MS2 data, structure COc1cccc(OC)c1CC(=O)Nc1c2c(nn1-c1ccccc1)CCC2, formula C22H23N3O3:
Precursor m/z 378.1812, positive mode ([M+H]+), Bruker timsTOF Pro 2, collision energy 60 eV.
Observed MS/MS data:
# high
91.055 [C7H7+] 132.069
# mid
77.039 [C6H5+] 143.073 151.076 [C9H11O2+] 182.084 [C12H10N2+] 183.092 [C12H11N2+] 200.119 [C12H14N3+]
